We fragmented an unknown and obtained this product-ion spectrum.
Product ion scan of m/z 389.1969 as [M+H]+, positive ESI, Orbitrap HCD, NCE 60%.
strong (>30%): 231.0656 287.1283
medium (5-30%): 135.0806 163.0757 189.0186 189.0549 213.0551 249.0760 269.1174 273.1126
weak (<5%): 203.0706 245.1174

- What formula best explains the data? C22H28O6
- Functional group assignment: carboxylic acid, ketone, phenol, benzene ring
- Which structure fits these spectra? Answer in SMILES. CCCC(CC(=O)O)c1c2c(c(O)c3c1OC(C)C(C)C3=O)C=CC(C)(C)O2
- Assigned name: Isoapetalic acid
